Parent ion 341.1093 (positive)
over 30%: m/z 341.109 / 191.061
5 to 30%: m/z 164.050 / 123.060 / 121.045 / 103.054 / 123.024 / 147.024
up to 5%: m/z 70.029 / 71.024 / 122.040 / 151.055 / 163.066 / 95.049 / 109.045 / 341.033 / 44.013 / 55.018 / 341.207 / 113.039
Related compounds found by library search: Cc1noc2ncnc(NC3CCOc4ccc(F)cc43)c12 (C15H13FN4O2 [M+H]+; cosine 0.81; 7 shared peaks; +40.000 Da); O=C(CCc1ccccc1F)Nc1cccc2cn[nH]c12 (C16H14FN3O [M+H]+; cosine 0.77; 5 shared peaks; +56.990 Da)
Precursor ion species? [M+H]+
Monoisotopic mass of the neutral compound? 340.1023
Formula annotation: C19H14F2N2O2
Which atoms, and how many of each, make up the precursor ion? C19H15F2N2O2+
Which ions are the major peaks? 191.061 C10H8FN2O+, 123.060 C8H8F+, 123.024 C7H4FO+, 121.045 C8H6F+, 103.054 C8H7+
Assigned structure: CC(C(=O)c1ccc(F)cc1)n1cnc(-c2ccc(F)cc2)cc1=O
Instrument: Orbitrap ID-X
Energy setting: merged NCE 20/45/60
